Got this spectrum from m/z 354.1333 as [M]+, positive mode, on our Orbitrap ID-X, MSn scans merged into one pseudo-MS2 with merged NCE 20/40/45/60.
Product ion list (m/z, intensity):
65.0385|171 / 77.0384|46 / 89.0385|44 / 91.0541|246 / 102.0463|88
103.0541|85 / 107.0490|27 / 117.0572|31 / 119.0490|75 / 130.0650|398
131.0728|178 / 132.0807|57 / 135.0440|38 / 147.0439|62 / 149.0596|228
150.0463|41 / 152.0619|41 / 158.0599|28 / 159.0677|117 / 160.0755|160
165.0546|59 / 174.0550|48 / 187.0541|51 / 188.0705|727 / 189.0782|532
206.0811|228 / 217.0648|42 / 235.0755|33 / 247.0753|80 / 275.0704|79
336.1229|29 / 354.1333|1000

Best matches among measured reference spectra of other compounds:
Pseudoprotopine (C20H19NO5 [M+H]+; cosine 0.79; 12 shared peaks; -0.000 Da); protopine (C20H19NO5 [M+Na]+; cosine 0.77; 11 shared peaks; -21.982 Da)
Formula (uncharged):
C20H20NO5+
Key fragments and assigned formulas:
206.0811 C11H12NO3+, 189.0782 C11H11NO2+, 188.0705 C11H10NO2+, 149.0596 C9H9O2+, 131.0728 C9H9N+, 130.0650 C9H8N+, 91.0541 C7H7+, 65.0385 C5H5+
Enter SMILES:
C[N+]12CCc3cc4c(cc3C1(O)Cc1ccc3c(c1C2)OCO3)OCO4
Best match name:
Hydroprotopine
